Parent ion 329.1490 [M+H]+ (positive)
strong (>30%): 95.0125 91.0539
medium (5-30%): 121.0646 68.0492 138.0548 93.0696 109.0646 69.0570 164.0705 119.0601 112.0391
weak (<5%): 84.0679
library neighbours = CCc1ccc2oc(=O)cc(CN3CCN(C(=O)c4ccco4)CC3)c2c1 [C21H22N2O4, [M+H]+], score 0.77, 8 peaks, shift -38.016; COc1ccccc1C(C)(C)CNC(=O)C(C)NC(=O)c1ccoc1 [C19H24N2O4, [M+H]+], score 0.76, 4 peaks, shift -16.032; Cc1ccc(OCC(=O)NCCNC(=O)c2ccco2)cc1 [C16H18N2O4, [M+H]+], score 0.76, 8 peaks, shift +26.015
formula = C18H20N2O4
precursor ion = C18H21N2O4+
fragments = 138.0548 C7H8NO2+; 121.0646 C8H9O+; 95.0125 C5H3O2+; 91.0539 C7H7+; 68.0492 C4H6N+
smiles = Cc1ccccc1OCC(=O)N1CCN(C(=O)c2ccco2)CC1
instrument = Orbitrap ID-X
collision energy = NCE 60%
